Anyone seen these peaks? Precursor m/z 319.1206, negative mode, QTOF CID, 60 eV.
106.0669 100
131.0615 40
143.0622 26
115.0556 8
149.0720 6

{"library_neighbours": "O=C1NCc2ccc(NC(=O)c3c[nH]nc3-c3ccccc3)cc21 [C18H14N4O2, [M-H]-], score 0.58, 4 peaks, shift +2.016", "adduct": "[M-H]-", "formula": "C18H16N4O2", "precursor_ion": "C18H15N4O2-", "fragments": "149.0720 C8H9N2O-, 143.0622 C9H7N2-, 131.0615 C8H7N2-, 106.0669 C7H8N-", "rdbe": "13", "smiles": "Cc1cc(NC(=O)c2c[nH]nc2-c2ccccc2)ccc1C(N)=O"}
